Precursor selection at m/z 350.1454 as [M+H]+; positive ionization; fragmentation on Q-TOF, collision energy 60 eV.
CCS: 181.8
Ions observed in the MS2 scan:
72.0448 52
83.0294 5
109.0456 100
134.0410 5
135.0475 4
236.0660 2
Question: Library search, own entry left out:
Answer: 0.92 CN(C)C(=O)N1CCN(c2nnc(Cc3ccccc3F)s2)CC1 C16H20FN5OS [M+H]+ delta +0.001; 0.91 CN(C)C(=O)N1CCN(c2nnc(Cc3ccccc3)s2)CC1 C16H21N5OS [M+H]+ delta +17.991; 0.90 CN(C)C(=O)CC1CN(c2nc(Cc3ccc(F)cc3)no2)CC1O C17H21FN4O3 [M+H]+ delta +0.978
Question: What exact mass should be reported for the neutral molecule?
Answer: 349.1373
Question: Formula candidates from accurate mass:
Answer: C11H23F3N3O4P (+0.8 ppm), C16H20FN5OS (+2.5 ppm), C16H23N5S2 (-3.9 ppm), C19H19N5S (+5.7 ppm), C10H25FN3O7P (-9.4 ppm); 62 CHNOPSFCl formulas within 10 ppm
Question: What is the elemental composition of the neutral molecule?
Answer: C16H20FN5OS
Question: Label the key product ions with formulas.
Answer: 109.0456 C7H6F+, 72.0448 C3H6NO+
Question: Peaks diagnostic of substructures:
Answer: 109.0456 = fluorobenzyl
Question: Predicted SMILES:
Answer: CN(C)C(=O)N1CCN(c2nnc(Cc3ccc(F)cc3)s2)CC1
